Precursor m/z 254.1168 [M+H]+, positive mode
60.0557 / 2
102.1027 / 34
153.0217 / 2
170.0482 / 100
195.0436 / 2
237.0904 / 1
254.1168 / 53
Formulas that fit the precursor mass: C11H16ClN5 (+0.4 ppm), C9H12FN7O (+3.1 ppm), C8H17ClFN5O (-4.1 ppm); 9 CHNOPSFCl formulas within 5 ppm. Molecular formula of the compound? C11H16ClN5. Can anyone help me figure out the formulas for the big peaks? 170.0482 C7H9ClN3+. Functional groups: aniline nitrogen, guanidine, benzene ring, aryl chloride. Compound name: chlorguanide. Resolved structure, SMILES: NC(=NC(N)=NC(C)C)Nc1ccc(Cl)cc1. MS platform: Orbitrap ID-X. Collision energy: 20% (normalized).
